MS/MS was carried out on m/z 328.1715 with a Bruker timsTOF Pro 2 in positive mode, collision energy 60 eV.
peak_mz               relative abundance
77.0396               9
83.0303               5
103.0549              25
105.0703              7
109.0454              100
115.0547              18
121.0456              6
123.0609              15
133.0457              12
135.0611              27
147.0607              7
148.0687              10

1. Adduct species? [M+H]+
2. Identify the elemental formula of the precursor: C20H23FNO2+
3. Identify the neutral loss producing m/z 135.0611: C11H15NO2
4. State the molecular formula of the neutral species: C20H22FNO2
5. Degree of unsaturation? 10
6. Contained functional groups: amide, alcohol, benzene ring, piperidine, aryl fluoride
7. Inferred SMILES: O=C(C(O)Cc1ccccc1)N1CCC(c2ccc(F)cc2)CC1
